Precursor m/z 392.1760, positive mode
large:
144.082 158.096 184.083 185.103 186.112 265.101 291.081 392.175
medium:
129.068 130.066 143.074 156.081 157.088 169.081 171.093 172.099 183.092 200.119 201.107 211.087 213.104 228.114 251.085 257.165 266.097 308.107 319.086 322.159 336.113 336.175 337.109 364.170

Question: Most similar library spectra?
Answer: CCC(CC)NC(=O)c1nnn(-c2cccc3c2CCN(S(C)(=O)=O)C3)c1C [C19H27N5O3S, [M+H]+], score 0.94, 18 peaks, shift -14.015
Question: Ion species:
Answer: [M+H]+
Question: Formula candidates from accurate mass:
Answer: C18H25N5O3S (+2.3 ppm), C17H27ClFN3O4 (+3.4 ppm), C17H24F3N3O4 (-8.1 ppm); 98 CHNOPSFCl formulas within 10 ppm
Question: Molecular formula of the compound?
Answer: C18H25N5O3S
Question: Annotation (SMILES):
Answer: CCC(C)NC(=O)c1nnn(-c2cccc3c2CCN(S(C)(=O)=O)C3)c1C
Question: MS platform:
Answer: Bruker timsTOF Pro 2
Question: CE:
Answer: 20/40/60 eV combined
Question: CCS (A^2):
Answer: 195.3
